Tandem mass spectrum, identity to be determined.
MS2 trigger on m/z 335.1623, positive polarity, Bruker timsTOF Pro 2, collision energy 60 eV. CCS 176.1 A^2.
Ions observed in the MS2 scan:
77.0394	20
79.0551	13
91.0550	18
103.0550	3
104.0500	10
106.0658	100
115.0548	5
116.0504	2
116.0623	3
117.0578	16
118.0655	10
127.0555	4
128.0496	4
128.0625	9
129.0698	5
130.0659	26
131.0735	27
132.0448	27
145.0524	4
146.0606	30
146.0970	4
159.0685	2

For [M+H]+ the neutral molecule weighs 335.1623 - 1.0073 = 334.1550.
49 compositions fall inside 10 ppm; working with C18H18N6O (+2.4 ppm; RDBE 13).
Proposed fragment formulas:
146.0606 C9H8NO+, loss of C9H11N5
132.0448 C8H6NO+, loss of C10H13N5
131.0735 C9H9N+, loss of C9H10N5O
130.0659 C9H8N+, loss of C9H11N5O
117.0578 C8H7N+, loss of C10H12N5O
106.0658 C7H8N+, loss of C11H11N5O
91.0550 C7H7+, loss of C11H12N6O; benzyl/tropylium
79.0551 C6H7+, loss of C12H12N6O
77.0394 C6H5+, loss of C12H14N6O; phenyl
Annotated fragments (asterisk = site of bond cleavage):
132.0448 *Cc1cccc(NC(*)=O)c1
91.0550 *Cc1cccc(*)c1
79.0551 *c1cccc(*)c1
77.0394 *c1cccc(*)c1
Answer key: N-[3-({[6-(1H-pyrazol-1-yl)pyrazin-2-yl]amino}methyl)phenyl]cyclopropanecarboxamide (C18H18N6O); SMILES O=C(Nc1cccc(CNc2cncc(-n3cccn3)n2)c1)C1CC1
